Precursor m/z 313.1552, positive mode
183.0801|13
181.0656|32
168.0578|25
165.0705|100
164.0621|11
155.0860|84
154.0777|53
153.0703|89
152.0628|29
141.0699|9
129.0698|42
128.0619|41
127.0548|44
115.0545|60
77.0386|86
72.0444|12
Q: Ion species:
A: [M+H]+
Q: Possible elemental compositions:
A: C18H20N2O3 (+1.7 ppm), C18H20F4 (-7.0 ppm), C16H19F3N2O (+9.5 ppm); 37 CHNOPSFCl formulas within 10 ppm
Q: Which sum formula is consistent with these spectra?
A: C18H20N2O3
Q: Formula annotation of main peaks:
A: 165.0705 C13H9+, 153.0703 C12H9+, 77.0386 C6H5+
Q: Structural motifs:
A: amide; benzene ring
Q: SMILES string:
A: CC(=O)NCCC(=O)NCc1ccccc1Oc1ccccc1
Q: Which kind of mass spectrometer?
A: Bruker timsTOF Pro 2
Q: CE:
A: 60 eV
Q: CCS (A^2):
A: 175.0
